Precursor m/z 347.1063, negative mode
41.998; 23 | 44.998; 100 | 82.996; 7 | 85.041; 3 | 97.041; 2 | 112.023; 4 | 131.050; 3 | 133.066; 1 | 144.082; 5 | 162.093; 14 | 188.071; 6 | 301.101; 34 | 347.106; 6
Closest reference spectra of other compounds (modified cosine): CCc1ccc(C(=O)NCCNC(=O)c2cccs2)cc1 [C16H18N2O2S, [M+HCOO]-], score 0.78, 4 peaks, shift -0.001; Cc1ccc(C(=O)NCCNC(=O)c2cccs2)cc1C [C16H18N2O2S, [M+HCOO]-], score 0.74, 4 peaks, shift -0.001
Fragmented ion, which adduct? [M+HCOO]-
So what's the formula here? C16H18N2O2S
Which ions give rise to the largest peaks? 301.101 C16H17N2O2S-; 188.071 C11H10NO2-; 162.093 C10H12NO-; 82.996 C4H3S-; 41.998 CNO-
Write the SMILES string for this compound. O=C(NCc1cccs1)NCC1(O)CCc2ccccc21
Instrument: Orbitrap ID-X, MSn scans merged into one pseudo-MS2
CE: merged NCE 15/20/40/60
